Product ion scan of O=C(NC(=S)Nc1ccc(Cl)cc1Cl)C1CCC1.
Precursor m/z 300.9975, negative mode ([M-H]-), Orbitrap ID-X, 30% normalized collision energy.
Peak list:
41.9980 2
57.9751 8
98.0604 100
115.0217 2
159.9717 27
182.9778 5
184.9669 25
201.9279 8
242.0141 2
265.0196 4
